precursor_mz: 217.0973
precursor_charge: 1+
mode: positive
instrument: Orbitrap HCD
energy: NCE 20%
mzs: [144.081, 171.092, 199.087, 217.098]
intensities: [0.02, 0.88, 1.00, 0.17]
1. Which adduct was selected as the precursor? [M+H]+
2. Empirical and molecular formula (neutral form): C12H12N2O2
3. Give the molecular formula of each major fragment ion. 199.087 C12H11N2O+; 171.092 C11H11N2+
4. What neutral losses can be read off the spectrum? H2O (water) to 199.087; CH2O2 (formic acid (or H2O + CO)) to 171.092
5. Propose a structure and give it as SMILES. C(=O)(O)C1CC1c1nn(C)c2ccccc12
